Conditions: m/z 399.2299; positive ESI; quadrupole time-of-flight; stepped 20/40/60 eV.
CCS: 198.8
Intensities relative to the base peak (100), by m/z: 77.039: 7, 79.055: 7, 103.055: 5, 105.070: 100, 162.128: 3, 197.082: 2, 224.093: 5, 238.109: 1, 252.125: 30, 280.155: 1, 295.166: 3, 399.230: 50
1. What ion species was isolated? [M+H]+
2. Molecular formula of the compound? C24H26N6
3. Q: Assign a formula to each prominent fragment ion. 252.125 C14H14N5+; 105.070 C8H9+; 103.055 C8H7+; 79.055 C6H7+; 77.039 C6H5+
4. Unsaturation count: 15
5. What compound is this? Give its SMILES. Cc1ccc(CN2CCCN(c3ncnc4c3cnn4-c3ccccc3)CC2)cc1
